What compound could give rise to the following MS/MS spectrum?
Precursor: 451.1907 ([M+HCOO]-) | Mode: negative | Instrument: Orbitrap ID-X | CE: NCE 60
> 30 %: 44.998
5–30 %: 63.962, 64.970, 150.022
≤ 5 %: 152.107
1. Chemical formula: C21H30N2O4S
2. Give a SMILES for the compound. C1C2CCC(C2)C1CC(=O)NCc1ccccc1CS(=O)(=O)N1CCOCC1
